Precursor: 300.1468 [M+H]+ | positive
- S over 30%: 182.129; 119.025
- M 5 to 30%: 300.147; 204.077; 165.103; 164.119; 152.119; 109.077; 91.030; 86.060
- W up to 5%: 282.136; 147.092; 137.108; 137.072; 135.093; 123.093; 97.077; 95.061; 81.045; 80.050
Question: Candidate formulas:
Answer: C11H25NO6S (-2.5 ppm), C15H17N5O2 (+4.3 ppm), C12H21N5O2S (-6.9 ppm); 26 CHNOPSFCl formulas within 10 ppm
Question: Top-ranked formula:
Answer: C15H17N5O2
Question: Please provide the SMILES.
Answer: CCn1cc(C2OCCC2NC(=O)c2c[nH]c(C#N)c2)cn1
Question: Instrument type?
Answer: Bruker timsTOF Pro 2
Question: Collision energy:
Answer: 20/40/60 eV combined
